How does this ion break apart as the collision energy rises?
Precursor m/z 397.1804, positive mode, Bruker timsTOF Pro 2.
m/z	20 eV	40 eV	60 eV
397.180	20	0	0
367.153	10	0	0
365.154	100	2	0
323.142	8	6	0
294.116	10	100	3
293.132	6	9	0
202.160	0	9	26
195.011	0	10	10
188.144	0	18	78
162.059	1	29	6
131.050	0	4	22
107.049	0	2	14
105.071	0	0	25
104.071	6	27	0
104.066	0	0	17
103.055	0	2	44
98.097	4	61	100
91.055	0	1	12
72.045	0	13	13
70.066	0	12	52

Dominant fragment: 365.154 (C18H25N2O4S+) at low energy, 98.097 (C6H12N+) at high energy.
adduct: [M+H]+
formula: C19H28N2O5S
smiles: COC(=O)CCNC(=O)CCc1ccc(S(=O)(=O)N2CCCCCC2)cc1
name: methyl 3-{3-[4-(azepane-1-sulfonyl)phenyl]propanamido}propanoate
